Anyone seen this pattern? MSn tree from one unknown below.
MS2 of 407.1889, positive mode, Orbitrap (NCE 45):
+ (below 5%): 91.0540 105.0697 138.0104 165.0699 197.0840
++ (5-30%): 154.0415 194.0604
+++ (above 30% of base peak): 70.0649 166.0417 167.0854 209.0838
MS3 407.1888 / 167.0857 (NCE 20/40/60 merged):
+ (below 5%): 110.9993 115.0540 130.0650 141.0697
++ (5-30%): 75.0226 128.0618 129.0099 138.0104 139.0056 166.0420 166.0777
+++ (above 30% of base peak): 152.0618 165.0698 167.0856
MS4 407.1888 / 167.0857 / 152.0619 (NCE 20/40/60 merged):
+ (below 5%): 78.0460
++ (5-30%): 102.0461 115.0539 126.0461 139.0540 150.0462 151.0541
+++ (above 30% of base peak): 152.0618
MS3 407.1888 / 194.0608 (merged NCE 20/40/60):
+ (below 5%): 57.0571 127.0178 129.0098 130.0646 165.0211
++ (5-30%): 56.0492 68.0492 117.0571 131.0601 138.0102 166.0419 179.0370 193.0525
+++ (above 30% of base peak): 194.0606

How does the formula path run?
C25H28ClN2O+, minus C12H17ClN2O gives C13H11+, minus CH3 gives C12H8+
adduct	[M+H]+
formula	C25H27ClN2O
smiles	OC(CN1CCN(c2cccc(Cl)c2)CC1)C(c1ccccc1)c1ccccc1
